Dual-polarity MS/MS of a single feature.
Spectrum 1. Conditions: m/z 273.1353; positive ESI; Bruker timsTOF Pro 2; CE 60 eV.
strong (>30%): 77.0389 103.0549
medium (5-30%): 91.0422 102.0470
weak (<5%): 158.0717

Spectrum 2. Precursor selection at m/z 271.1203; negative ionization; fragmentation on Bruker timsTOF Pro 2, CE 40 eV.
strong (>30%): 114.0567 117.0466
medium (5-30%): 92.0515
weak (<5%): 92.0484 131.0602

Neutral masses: 272.1280 from 273.1353 as [M+H]+, 272.1276 from 271.1203 as [M-H]-.
formula: C14H16N4O2
fragments: from the [M+H]+ precursor, 158.0717 C9H8N3+, 91.0422 C6H5N+, 77.0389 C6H5+
smiles: c1cccc(-n2ncc(CN3CCCC3C(=O)O)n2)c1
